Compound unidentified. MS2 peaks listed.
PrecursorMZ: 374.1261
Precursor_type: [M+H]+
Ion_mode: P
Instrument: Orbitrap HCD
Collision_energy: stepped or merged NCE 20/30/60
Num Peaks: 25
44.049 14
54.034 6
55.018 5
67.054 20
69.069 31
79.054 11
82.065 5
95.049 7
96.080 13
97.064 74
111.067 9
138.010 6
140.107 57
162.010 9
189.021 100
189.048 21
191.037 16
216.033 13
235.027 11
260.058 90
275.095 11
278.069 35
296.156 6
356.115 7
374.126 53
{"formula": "C19H20ClN3O3", "smiles": "C1COCCC12CN(C(=O)c1ccnc(-c3ccc(Cl)cc3)n1)CCO2"}
